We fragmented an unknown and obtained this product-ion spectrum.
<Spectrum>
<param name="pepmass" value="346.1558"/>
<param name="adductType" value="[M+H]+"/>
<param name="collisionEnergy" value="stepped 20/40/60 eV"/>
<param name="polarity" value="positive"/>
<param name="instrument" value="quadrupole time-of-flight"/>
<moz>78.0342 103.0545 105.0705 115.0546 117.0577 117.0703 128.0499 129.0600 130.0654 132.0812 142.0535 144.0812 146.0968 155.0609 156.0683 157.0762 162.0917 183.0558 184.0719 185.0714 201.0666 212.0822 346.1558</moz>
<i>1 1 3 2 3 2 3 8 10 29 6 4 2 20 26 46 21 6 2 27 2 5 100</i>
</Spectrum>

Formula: C21H19N3O2
Smiles: O=C(c1cncc(-c2ccccn2)c1)N1CCc2ccccc2C1CO
Name: (2-{[2,3'-bipyridine]-5'-carbonyl}-1,2,3,4-tetrahydroisoquinolin-1-yl)methanol
